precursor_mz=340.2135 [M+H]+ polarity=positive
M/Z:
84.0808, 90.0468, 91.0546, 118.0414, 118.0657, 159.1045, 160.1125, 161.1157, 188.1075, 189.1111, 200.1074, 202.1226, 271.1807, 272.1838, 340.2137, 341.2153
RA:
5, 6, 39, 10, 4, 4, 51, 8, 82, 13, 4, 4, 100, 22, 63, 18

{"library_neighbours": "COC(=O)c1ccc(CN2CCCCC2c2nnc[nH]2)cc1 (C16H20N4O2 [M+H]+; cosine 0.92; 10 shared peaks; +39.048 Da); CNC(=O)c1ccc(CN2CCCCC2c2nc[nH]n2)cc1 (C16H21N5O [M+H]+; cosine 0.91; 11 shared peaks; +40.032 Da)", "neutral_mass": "339.2059", "formula": "C19H25N5O", "fragments": "271.1807 C17H23N2O+, 202.1226 C13H16NO+, 188.1075 C12H14NO+, 160.1125 C11H14N+, 118.0414 C6H4N3+, 91.0546 C7H7+, 90.0468 C7H6+, 84.0808 C5H10N+", "smiles": "C1(Cn2cncn2)CCCN1Cc1ccc(C(=O)N2CCCC2)cc1", "instrument": "Bruker timsTOF Pro 2", "collision_energy": "stepped 20/40/60 eV", "ccs": "176.6"}
